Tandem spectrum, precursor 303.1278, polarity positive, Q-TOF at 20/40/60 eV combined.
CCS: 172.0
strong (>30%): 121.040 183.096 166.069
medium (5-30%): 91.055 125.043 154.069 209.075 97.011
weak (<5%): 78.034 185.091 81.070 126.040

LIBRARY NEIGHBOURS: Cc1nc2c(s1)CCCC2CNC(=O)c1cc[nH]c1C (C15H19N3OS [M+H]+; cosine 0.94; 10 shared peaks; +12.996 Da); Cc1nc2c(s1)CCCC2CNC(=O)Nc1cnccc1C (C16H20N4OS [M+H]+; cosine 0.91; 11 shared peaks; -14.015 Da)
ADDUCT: [M+H]+
NEUTRAL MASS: 302.1201
FORMULA: C15H18N4OS
FRAGMENTS: 183.096 C9H15N2S+; 166.069 C9H12NS+; 154.069 C8H12NS+; 125.043 C7H9S+; 121.040 C6H5N2O+
GROUPS: urea; pyridine; thiazole
SMILES: c1ccc(NC(=O)NCC2CCCc3sc(C)nc32)cn1
